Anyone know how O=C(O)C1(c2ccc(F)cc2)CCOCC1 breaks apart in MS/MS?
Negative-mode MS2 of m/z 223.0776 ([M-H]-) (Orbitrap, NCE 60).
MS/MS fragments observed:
DOMINANT (> 30 %) | 95.030; 121.045; 127.055; 139.055; 147.061; 157.065; 159.061; 175.056; 177.071
INTERMEDIATE (5–30 %) | 145.045; 163.056; 165.071
